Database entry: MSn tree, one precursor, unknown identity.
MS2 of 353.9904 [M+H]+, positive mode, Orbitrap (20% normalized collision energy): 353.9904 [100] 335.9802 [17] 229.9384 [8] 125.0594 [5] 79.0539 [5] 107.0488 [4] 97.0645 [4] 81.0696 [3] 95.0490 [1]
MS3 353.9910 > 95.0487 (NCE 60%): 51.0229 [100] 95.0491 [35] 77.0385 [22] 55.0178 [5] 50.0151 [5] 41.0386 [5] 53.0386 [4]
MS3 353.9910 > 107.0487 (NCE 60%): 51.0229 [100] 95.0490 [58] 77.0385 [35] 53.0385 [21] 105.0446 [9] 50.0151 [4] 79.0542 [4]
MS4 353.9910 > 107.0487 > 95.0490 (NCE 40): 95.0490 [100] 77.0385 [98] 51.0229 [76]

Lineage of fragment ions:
C13H13BrN3O2S+ -(C7H6BrN3OS)-> C6H7O+
C13H13BrN3O2S+ -(C6H6BrN3OS)-> C7H7O+ -(C)-> C6H7O+
{"formula": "C13H12BrN3O2S", "smiles": "O=C1OC(CSc2nc3ncc(Br)cc3[nH]2)CC12CC2"}
